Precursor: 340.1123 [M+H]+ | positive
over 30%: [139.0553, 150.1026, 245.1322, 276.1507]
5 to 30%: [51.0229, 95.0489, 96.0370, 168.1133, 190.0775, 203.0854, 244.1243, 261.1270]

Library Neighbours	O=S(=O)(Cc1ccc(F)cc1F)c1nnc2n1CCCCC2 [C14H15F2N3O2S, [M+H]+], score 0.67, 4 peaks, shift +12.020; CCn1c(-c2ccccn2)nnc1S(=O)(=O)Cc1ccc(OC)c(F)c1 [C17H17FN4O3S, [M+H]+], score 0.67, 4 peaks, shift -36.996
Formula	C15H18FN3O3S
Groups	sulfone; methoxy; benzene ring; aryl fluoride
Smiles	COc1ccc(CS(=O)(=O)c2nnc3n2CCCCC3)cc1F
Name	3-[(3-fluoro-4-methoxyphenyl)methanesulfonyl]-5H,6H,7H,8H,9H-[1,2,4]triazolo[4,3-a]azepine
Instrument	Orbitrap ID-X, MSn scans merged into one pseudo-MS2
Collision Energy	stepped or merged NCE 15/20/40/60
